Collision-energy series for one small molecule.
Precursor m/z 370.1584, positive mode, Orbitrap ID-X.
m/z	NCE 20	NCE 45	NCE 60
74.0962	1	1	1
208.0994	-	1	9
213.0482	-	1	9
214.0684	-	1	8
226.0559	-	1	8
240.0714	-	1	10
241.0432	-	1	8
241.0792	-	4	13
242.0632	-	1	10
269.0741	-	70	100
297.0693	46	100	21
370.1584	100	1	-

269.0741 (C15H13N2OS+) becomes the base peak at high energy, while 370.1584 (C20H24N3O2S+) holds that role at low energy.
Adduct	[M+H]+
Formula	C20H23N3O2S
Smiles	CCN(CC)C(=O)c1sc2nc(-c3ccco3)c3c(c2c1N)CCCC3
